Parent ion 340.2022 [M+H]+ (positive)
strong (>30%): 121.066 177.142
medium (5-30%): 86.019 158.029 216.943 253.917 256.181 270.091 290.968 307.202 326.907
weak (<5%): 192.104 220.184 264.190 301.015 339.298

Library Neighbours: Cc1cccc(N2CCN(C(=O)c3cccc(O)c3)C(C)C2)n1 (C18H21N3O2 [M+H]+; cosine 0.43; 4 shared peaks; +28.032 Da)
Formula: C20H25N3O2
Fragments: 192.104 C11H14NO2+; 121.066 C8H9O+
Smiles: Cc1cccc(N2CCN(C(=O)NC(C)c3cccc(O)c3)CC2)c1
Instrument: Bruker timsTOF Pro 2
Collision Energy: 20 eV
Ccs: 266.5
